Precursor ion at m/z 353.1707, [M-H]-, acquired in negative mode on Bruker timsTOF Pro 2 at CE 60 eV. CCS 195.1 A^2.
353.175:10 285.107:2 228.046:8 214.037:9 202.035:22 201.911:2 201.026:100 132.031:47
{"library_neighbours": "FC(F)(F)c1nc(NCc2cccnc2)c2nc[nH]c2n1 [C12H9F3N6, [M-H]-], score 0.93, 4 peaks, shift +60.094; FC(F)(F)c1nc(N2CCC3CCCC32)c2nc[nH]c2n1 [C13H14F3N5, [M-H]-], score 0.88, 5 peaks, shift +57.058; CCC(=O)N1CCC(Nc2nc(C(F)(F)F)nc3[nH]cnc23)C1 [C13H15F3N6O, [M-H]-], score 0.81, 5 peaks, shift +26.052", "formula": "C16H21F3N6", "precursor_ion": "C16H20F3N6-", "fragments": "214.037 C7H3F3N5-; 202.035 C6H3F3N5-; 132.031 C5H2N5-", "smiles": "c12nc(C(F)(F)F)nc(NC3CCN(C4CCCC4)CC3)c1nc[nH]2"}
